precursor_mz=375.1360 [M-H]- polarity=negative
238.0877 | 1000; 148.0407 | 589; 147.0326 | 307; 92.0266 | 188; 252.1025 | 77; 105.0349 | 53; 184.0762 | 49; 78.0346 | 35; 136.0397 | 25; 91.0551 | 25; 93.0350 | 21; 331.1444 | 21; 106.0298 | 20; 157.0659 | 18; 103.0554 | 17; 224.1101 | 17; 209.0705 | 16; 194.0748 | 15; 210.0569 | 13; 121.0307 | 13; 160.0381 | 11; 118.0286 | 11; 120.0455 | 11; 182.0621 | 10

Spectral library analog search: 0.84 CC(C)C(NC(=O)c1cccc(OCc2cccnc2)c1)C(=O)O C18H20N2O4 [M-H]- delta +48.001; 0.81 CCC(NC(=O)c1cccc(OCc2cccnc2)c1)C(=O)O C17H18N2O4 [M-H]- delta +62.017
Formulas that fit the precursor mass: C18H27F2O2PS (-1.2 ppm), C22H20N2O4 (+2.6 ppm), C10H20F4N8OS (+4.2 ppm), C12H26FN2O8P (+5.8 ppm), C13H30Cl2N4O2S (-9.0 ppm); 110 CHNOPSFCl formulas within 10 ppm
So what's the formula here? C22H20N2O4
What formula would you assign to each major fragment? 238.0877 C15H12NO2-, 148.0407 C8H6NO2-, 147.0326 C8H5NO2-
Which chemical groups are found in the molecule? carboxylic acid, amide, benzene ring, pyridine
Chemical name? (2R)-3-phenyl-2-({3-[(pyridin-3-yl)methoxy]phenyl}formamido)propanoic acid
Annotation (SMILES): O=C(NC(Cc1ccccc1)C(=O)O)c1cccc(OCc2cccnc2)c1
Which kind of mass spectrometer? Bruker timsTOF Pro 2
Which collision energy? 40 eV
Collision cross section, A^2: 186.2
